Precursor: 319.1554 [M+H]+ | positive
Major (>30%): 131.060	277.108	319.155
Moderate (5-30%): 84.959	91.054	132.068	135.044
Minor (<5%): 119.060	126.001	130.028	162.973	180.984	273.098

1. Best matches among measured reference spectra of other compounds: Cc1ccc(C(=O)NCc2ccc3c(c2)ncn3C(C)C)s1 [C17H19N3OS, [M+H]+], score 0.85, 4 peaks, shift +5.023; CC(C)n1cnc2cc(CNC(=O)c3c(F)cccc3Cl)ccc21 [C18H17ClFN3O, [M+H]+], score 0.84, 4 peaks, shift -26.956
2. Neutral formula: C19H18N4O
3. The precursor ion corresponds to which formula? C19H19N4O+
4. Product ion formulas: 277.108 C16H13N4O+, 131.060 C8H7N2+, 91.054 C7H7+
5. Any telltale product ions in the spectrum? 91.054 = benzyl/tropylium
6. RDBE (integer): 13
7. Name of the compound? 4-CYANO-N-{[1-(PROPAN-2-YL)-1H-1,3-BENZODIAZOL-5-YL]METHYL}BENZAMIDE
8. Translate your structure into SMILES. c12cc(CNC(=O)c3ccc(C#N)cc3)ccc1n(C(C)C)cn2
9. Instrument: Orbitrap ID-X
10. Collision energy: stepped or merged NCE 20/45/60
